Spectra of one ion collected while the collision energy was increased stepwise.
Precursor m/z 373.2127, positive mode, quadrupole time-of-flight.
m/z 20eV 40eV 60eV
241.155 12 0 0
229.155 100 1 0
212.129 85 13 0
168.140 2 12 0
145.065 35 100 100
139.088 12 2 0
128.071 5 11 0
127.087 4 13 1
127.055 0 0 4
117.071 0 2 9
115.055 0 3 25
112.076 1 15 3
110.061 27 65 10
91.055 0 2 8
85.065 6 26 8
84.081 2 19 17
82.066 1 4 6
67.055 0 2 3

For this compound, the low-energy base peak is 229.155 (C11H21N2O3+) and the high-energy base peak is 145.065 (C10H9O+).
Q: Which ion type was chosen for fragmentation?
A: [M+H]+
Q: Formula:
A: C21H28N2O4
Q: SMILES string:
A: Cc1oc2ccccc2c1CNC(=O)N1CCC(OCC2CCCO2)CC1
